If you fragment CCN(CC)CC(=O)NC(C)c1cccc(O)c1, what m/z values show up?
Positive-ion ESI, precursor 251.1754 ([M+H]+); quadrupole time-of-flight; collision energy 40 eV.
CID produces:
77.0399 (15) (C6H5+), 86.0974 (100) (C5H12N+), 91.0552 (14) (C7H7+), 93.0712 (13) (C7H9+), 103.0552 (24) (C8H7+), 121.0658 (49) (C8H9O+)
